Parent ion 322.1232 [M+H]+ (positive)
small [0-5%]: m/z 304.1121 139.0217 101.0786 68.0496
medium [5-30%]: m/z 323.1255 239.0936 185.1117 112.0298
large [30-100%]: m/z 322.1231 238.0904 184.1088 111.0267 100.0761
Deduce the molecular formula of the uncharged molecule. C15H19N3O3S. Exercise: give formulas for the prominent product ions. 238.0904 C12H16NO2S+, 184.1088 C8H14N3O2+, 111.0267 C6H7S+, 100.0761 C5H10NO+. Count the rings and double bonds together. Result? 8. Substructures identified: amide, methoxy, pyrrolidine, thiophene. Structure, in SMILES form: n1oc(C2CC(OC)CN2C(=O)C(C)c2ccsc2)nc1C. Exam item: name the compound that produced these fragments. 1-[(2R,4R)-4-methoxy-2-(3-methyl-1,2,4-oxadiazol-5-yl)pyrrolidin-1-yl]-2-(thiophen-3-yl)propan-1-one. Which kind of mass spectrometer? Bruker timsTOF Pro 2. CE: 20 eV. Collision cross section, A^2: 170.6.
